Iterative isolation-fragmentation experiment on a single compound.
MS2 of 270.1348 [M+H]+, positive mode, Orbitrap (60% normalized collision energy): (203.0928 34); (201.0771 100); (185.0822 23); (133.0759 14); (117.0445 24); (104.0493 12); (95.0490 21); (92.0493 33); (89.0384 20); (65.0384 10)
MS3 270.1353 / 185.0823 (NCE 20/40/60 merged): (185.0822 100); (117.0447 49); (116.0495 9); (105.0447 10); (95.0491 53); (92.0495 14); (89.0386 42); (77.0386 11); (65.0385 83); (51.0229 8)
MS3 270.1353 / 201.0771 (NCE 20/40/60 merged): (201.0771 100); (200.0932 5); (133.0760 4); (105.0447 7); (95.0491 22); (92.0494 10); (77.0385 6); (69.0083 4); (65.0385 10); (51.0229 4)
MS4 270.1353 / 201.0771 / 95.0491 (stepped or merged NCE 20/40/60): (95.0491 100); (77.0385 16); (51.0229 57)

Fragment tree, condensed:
C14H16N5O+, minus C4H7NO gives C10H9N4+
C14H16N5O+, minus C4H7N gives C10H9N4O+
1. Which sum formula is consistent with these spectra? C14H15N5O
2. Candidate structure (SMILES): Cc1nc(NC(=O)C(C)(C)C#N)nn1-c1ccccc1
